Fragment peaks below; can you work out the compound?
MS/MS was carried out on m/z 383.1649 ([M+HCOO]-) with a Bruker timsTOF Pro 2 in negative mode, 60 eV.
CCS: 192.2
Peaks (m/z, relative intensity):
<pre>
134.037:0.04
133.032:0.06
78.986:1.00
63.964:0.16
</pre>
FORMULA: C17H26N2O3S
SMILES: CC(NC(=O)NCC1(S(C)(=O)=O)CCC1)C(C)c1ccccc1
